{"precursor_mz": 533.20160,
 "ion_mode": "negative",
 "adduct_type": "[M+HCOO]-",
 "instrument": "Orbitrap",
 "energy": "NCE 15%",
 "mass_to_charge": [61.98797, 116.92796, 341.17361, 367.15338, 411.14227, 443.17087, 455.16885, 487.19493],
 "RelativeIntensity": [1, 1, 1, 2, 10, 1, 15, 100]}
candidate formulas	C22H34ClFN4O3S (+2.0 ppm), C26H32O9 (-2.5 ppm), C20H31ClF2N8S (-3.1 ppm); 136 CHNOPSFCl formulas within 5 ppm
formula	C26H32O9
fragments	487.19493 C26H31O9-; 455.16885 C25H27O8-; 411.14227 C23H23O7-
smiles	C=C1CC2C3(C)C(=C(O)C(=O)C2(C)C2(C(=O)OC)C(=O)C(C)OC(=O)C12C)C(C)(C)C(=O)CC3O
